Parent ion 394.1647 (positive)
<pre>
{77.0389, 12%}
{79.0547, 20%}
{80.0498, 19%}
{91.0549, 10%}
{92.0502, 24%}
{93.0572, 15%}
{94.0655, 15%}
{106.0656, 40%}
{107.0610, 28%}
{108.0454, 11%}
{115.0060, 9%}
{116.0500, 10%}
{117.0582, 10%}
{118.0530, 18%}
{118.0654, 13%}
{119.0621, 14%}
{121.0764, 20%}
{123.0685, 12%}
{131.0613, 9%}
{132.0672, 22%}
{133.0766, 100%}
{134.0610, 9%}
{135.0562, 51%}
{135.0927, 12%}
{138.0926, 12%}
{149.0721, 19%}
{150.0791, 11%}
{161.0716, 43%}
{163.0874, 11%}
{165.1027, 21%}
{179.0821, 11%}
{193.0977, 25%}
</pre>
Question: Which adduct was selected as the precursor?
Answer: [M+H]+
Question: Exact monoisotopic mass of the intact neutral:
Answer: 393.1568
Question: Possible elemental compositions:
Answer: C18H24ClN5O3 (+1.7 ppm), C10H28ClN7O5S (+3.3 ppm), C20H27NO5S (-9.1 ppm); 112 CHNOPSFCl formulas within 10 ppm
Question: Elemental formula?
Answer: C18H24ClN5O3
Question: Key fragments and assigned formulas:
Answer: 193.0977 C10H13N2O2+; 161.0716 C9H9N2O+; 135.0562 C7H7N2O+; 133.0766 C8H9N2+; 107.0610 C6H7N2+
Question: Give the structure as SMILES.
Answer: COCCn1nc2c(c1C(=O)N1CC(n3cc(Cl)cn3)C1)CC(C)OC2C
Question: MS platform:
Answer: Bruker timsTOF Pro 2
Question: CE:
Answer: 60 eV
Question: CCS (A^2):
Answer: 195.9
